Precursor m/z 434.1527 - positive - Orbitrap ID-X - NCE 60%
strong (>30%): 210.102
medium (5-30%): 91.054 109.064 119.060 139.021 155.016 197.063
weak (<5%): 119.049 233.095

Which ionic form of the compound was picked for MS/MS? [M+H]+
Neutral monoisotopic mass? 433.1460
Annotated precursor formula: C24H24N3O3S+
Which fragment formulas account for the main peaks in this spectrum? 210.102 C13H12N3+, 197.063 C10H13O2S+, 155.016 C7H7O2S+, 139.021 C7H7OS+, 119.060 C7H7N2+, 119.049 C8H7O+, 91.054 C7H7+
Fragment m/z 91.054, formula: C7H7+
What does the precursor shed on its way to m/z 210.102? C11H12O3S
What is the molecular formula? C24H23N3O3S
Equivalents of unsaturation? 15
Functional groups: amide, benzene ring, imidazole
Deduced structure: Cc1ccc(S(=O)(=O)CCCC(=O)Nc2ccccc2-c2nc3ccccc3[nH]2)cc1
